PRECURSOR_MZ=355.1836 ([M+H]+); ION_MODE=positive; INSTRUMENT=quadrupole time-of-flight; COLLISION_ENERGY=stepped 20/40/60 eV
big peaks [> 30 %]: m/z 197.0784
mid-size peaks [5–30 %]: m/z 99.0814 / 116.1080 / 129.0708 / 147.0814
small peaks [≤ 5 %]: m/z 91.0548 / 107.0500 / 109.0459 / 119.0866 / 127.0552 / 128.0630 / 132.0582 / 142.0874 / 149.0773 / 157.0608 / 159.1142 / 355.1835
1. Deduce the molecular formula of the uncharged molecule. C18H24F2N2O3
2. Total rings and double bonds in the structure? 7
3. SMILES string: O=C(NCC1CCOCC1)NC1CCCc2cc(OC(F)F)ccc21
